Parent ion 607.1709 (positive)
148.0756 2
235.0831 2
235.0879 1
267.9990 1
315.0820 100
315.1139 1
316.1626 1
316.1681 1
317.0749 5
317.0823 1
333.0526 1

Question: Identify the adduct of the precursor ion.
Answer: [2M+Na]+
Question: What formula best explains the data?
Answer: C11H20N2O3S2
Question: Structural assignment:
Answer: CS(=O)(=O)C1CCN(C(=O)NCC2CCCS2)C1
Question: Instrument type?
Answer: Bruker timsTOF Pro 2
Question: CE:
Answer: 40 eV
Question: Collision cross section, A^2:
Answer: 227.2
